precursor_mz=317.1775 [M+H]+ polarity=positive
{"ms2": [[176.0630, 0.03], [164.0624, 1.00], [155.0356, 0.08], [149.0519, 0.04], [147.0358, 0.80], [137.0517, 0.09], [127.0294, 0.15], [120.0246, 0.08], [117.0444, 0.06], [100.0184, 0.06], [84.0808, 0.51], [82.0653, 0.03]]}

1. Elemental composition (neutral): C17H21FN4O
2. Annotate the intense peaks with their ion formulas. 176.0630 C9H7FN3+; 164.0624 C8H7FN3+; 149.0519 C8H6FN2+; 147.0358 C8H4FN2+; 127.0294 C8H3N2+; 84.0808 C5H10N+
3. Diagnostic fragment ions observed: 84.0808 = tetrahydropyridinium (piperidine type)
4. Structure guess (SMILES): CC(C)C(=O)N1CCC(Nc2ncnc3cccc(F)c23)CC1
5. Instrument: Bruker timsTOF Pro 2
6. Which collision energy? 60 eV
7. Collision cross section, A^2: 179.9
